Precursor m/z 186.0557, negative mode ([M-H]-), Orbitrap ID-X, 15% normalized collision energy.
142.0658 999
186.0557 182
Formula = C11H9NO2
Fragments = 142.0658 C10H8N-
Smiles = O=C(O)c1[nH]ccc1-c1ccccc1
